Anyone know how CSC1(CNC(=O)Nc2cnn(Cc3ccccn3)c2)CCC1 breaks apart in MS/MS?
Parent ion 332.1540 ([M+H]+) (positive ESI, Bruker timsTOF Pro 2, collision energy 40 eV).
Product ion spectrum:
(67.0539,0.04) = C5H7+, (84.0812,0.14) = C5H10N+, (92.0496,0.58) = C6H6N+, (115.0580,0.05) = C6H11S+, (119.0608,0.03), (131.0606,0.05), (158.0722,0.10) = C9H8N3+, (173.0823,0.06) = C9H9N4+, (175.0986,0.15) = C9H11N4+, (201.0780,1.00) = C10H9N4O+
